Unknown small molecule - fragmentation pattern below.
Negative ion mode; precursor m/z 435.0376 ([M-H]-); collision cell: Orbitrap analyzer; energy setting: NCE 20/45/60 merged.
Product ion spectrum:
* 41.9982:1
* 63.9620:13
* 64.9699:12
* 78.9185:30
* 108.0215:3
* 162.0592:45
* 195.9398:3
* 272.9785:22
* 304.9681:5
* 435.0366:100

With [M-H]- as the ion type, we get M = 435.0376 + 1.0073 = 436.0449.
The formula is C19H21BrN2O3S (-1.7 ppm, RDBE 10).
Diagnostic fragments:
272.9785 C13H8BrNO-, loss of C6H12NO2S
195.9398 C7H3BrNO-, loss of C12H17NO2S
162.0592 C6H12NO2S-, loss of C13H8BrNO
78.9185 Br-, loss of C19H20N2O3S; bromide
64.9699 HO2S-, loss of C19H19BrN2O
63.9620 O2S-, loss of C19H20BrN2O
Substructure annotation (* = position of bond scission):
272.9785 *c1cccc(C(=O)Nc2cccc(Br)c2)c1
195.9398 *C(=O)Nc1cccc(Br)c1
162.0592 *S(=O)(=O)N1CCCCCC1
The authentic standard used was AK-7, C19H21BrN2O3S, SMILES O=C(Nc1cccc(Br)c1)c1cccc(S(=O)(=O)N2CCCCCC2)c1.
